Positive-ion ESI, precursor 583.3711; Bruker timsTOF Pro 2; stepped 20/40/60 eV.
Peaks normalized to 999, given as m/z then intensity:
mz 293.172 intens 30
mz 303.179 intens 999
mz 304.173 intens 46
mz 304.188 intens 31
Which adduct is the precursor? [2M+Na]+. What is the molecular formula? C14H24N4O2. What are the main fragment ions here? 303.179 C14H24N4NaO2+. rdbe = 5.
